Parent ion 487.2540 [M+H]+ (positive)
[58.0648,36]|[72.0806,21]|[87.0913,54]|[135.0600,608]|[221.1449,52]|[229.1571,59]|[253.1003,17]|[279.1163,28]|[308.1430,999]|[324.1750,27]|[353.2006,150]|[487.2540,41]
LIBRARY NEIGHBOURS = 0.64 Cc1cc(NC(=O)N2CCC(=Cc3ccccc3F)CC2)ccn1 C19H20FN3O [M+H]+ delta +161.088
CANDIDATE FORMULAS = C26H35FN4O2S (+0.5 ppm), C13H34F4N10O3S (-1.0 ppm), C16H36FN8O6P (-2.5 ppm), C17H36ClFN8O5 (-2.9 ppm); 88 CHNOPSFCl formulas within 5 ppm
FORMULA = C26H35FN4O2S
PRECURSOR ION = C26H36FN4O2S+
FRAGMENTS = 353.2006 C17H29N4O2S+, 308.1430 C15H22N3O2S+, 221.1449 C13H18FN2+, 135.0600 C9H8F+, 87.0913 C4H11N2+
GROUPS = tertiary amine; aniline nitrogen; sulfonamide; benzene ring; piperazine; pyrrolidine; aryl fluoride
SMILES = C1(c2ccc(N3CCN(S(C)(=O)=O)CC3)cc2)CN(C2CCc3cccc(F)c32)CC1N(C)C
INSTRUMENT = Orbitrap ID-X
COLLISION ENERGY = NCE 30%
